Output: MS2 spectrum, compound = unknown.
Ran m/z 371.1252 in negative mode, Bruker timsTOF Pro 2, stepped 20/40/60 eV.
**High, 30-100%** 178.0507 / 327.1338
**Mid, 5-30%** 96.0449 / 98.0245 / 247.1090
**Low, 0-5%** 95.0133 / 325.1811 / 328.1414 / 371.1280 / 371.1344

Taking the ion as [M-H]-, the neutral mass is 371.1252 + 1.0073 = 372.1325 Da.
Q: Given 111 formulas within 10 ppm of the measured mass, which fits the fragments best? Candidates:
C19H20N2O6 +0.9 ppm, 96%
C12H20N8O4S -0.9 ppm, 96%
C16H21FN2O7 -2.2 ppm, 96%
C12H17F5N6O2 -2.3 ppm, 96%
C20H16N6O2 -2.7 ppm, 96%
C20H16N6O2 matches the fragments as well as C19H20N2O6; still, the formula is C19H20N2O6 (+0.9 ppm, RDBE 11).
Interpreting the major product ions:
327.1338 C18H19N2O4-, loss of carbon dioxide (CO2)
247.1090 C13H15N2O3-, loss of C6H4O3
178.0507 C9H8NO3-, loss of C10H11NO3
98.0245 C4H4NO2-, loss of C15H15NO4
96.0449 C5H6NO-, loss of C14H13NO5
Suggested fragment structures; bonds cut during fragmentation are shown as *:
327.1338 *c1ccc(CNC(=O)C2CC(=O)N(Cc3ccc(OC)cc3)C2)o1
247.1090 *NC(=O)C1CC(=O)N(Cc2ccc(OC)cc2)C1
The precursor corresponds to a C19H20N2O6 species with structure COc1ccc(CN2CC(C(=O)NCc3ccc(C(=O)O)o3)CC2=O)cc1.
